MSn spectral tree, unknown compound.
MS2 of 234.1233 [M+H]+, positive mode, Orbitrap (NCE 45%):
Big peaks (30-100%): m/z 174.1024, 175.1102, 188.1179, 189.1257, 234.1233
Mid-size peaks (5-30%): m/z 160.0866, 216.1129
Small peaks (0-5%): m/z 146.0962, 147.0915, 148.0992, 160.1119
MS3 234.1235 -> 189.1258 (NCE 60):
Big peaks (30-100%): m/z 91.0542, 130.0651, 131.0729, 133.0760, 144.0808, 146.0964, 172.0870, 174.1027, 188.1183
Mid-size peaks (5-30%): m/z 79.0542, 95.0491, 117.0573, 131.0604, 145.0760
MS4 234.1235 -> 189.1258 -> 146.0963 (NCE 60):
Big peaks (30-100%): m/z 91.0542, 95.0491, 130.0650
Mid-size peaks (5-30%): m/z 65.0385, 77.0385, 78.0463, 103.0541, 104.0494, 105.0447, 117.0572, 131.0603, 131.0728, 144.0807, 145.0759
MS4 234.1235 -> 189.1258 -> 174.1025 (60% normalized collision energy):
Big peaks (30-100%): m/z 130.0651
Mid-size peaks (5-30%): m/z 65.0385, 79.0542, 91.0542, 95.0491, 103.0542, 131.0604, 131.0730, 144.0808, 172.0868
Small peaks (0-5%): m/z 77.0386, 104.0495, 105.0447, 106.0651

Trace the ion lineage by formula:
C12H16N3O2+ -(CHO2)-> C11H15N3+ -(CH3N2)-> C10H12N+
C12H16N3O2+ -(CHO2)-> C11H15N3+ -(CH3)-> C10H12N3+
- Which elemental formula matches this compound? C12H15N3O2
- Putative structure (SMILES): Cc1nc2c(c(C)nn2C)c(C)c1CC(=O)O
- Identify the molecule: 2-{tetramethyl-1H-pyrazolo[3,4-b]pyridin-5-yl}acetic acid
